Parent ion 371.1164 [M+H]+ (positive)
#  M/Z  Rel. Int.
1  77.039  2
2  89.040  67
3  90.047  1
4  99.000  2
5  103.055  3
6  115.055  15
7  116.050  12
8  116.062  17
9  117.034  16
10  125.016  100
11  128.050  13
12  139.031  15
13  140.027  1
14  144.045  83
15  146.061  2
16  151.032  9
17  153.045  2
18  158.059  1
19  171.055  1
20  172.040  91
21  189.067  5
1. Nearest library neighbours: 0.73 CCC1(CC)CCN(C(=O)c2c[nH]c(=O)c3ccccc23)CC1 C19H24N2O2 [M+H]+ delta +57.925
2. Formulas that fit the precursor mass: C20H19ClN2O3 (+1.9 ppm), C10H20ClFN8O2S (-3.0 ppm), C13H15F5N4O3 (+7.3 ppm), C11H12F2N10O3 (+7.9 ppm); 126 CHNOPSFCl formulas within 10 ppm
3. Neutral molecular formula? C20H19ClN2O3
4. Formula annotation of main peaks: 172.040 C10H6NO2+; 144.045 C9H6NO+; 125.016 C7H6Cl+
5. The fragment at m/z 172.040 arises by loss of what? C10H14ClNO
6. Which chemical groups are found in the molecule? amide; methoxy; benzene ring; pyridine; aryl chloride
7. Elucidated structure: COCCC(NC(=O)c1c[nH]c(=O)c2ccccc12)c1ccc(Cl)cc1
8. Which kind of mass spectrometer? Bruker timsTOF Pro 2
9. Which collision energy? 60 eV
10. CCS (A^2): 186.0
